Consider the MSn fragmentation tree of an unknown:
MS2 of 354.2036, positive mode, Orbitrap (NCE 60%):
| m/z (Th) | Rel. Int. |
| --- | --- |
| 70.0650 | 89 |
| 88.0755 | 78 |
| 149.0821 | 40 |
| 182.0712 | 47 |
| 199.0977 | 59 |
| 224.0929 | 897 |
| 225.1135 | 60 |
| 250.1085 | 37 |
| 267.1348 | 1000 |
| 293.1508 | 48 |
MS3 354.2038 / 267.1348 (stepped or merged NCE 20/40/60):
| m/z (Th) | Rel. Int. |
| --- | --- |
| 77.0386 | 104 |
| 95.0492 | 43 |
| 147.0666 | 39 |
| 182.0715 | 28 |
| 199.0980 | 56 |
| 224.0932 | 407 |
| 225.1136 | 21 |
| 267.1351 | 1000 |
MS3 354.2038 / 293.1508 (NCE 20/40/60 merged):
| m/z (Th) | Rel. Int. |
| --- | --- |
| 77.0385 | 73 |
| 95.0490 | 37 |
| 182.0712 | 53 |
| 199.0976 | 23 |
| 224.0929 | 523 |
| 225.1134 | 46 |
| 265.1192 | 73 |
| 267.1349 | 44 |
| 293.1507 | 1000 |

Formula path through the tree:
C18H24N7O+, minus C4H9NO gives C14H15N6+
C18H24N7O+, minus C2H7NO gives C16H17N6+
{"adduct": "[M+H]+", "formula": "C18H23N7O", "smiles": "Cn1ncc2c(Nc3ccccc3)nc(N3CCN(CCO)CC3)nc21"}
